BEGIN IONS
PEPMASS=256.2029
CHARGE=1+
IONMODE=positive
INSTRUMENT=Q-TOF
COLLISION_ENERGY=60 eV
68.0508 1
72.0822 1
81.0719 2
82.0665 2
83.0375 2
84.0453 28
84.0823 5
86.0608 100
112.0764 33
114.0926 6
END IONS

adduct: [M+H]+
formula: C13H25N3O2
smiles: C(C(C)NC1CC(=O)N(CC)C1)C1COCCN1
